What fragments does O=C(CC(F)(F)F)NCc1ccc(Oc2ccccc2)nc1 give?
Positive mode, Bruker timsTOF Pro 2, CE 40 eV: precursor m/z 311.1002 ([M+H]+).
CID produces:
Ion m/z  Height
77.0391  8
78.0342  5
78.0461  5
80.0498  24
104.0502  5
108.0452  58
110.0219  7
129.0704  9
154.0659  5
156.0813  24
166.0658  5
172.0760  8
183.0685  5
183.0914  4
184.0765  100
199.0871  6
227.0818  23
235.0693  16
291.0939  10
311.1008  71
CCS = 168.6
